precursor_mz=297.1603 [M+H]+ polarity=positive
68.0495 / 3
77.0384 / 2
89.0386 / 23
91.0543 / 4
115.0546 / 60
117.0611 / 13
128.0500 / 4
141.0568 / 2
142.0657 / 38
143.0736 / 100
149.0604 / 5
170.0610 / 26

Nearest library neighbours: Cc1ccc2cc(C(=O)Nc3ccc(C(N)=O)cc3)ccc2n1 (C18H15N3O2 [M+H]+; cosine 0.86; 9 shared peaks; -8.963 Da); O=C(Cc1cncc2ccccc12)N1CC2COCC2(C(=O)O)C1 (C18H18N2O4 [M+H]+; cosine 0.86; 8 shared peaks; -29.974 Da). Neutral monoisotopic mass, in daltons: 296.1525. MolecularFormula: C18H20N2O2. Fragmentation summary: 170.0610 C11H8NO+; 149.0604 C9H9O2+; 143.0736 C10H9N+; 142.0657 C10H8N+; 89.0386 C7H5+. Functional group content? amide; alcohol; benzene ring; pyridine; pyrrolidine. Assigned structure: O=C(Cc1cnc2ccccc2c1)N1CCC(O)(C2CC2)C1. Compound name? 1-(3-cyclopropyl-3-hydroxypyrrolidin-1-yl)-2-(quinolin-3-yl)ethan-1-one. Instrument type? Bruker timsTOF Pro 2. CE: 60 eV. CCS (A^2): 176.2.
